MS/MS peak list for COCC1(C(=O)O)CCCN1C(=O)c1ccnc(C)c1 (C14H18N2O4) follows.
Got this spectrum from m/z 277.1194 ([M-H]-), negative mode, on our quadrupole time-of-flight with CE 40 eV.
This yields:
{"mz": [92.051, 173.108, 80.051, 171.093, 82.067, 201.104, 144.081, 145.077, 157.076, 199.088, 108.045, 159.091, 173.073, 197.072, 118.066, 183.092], "rel": [100, 34, 30, 26, 12, 10, 8, 5, 5, 5, 5, 3, 3, 2, 2, 2], "label": ["C6H6N-", "C11H13N2-", "C5H6N-", "C11H11N2-", "C5H8N-", "C12H13N2O-", "", "C9H9N2-", "C10H9N2-", "C12H11N2O-", "C6H6NO-", "C10H11N2-", "C10H9N2O-", "C12H9N2O-", "", "C12H11N2-"]}
CCS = 162.1
